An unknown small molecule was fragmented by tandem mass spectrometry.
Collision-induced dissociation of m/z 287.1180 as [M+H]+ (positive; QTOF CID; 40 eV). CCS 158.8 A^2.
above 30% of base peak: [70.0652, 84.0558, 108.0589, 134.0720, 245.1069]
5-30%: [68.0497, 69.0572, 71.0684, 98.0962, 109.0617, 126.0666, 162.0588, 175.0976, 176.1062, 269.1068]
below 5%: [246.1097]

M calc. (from [M+H]+): 287.1180 - 1.0073 = 286.1107 Da
Elemental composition C11H18N4O3S (+2.7 ppm, RDBE 5), picked from 32 formulas within 10 ppm.
Given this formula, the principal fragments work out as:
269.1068 C11H17N4O2S+, loss of water (H2O)
245.1069 C9H17N4O2S+, loss of ketene (C2H2O)
134.0720 C7H8N3+, loss of C4H11NO3S
84.0558 C3H6N3+, loss of C8H13NO3S
70.0652 C4H8N+, loss of C7H11N3O3S; pyrrolinium (proline/pyrrolidine immonium)
69.0572 C4H7N+, loss of C7H12N3O3S
68.0497 C4H6N+, loss of C7H13N3O3S
Possible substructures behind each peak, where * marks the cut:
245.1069 *Nc1ccn(C2CCN(S(=O)(=O)CC)C2)n1
134.0720 *c1ccn(C2CCN(*)C2)n1
84.0558 *Nc1ccn(*)n1
70.0652 *C1CCN(*)C1
These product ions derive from O=C(C)Nc1ccn(C2CCN(S(=O)(=O)CC)C2)n1, molecular formula C11H18N4O3S.
